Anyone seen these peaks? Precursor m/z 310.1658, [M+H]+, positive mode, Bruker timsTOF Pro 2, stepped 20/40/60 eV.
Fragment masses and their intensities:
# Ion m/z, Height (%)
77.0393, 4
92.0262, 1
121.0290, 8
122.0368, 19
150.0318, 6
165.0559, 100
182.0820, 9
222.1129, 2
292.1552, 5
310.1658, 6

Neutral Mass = 309.1576
Precursor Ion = C16H24NO5+
Neutral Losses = H2O (water) to 292.1552
Formula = C16H23NO5
Rdbe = 6
Groups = carboxylic acid; amide; methoxy; benzene ring
Smiles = COc1cccc(C(=O)NC(C)(C)C(C)(C)C(=O)O)c1OC
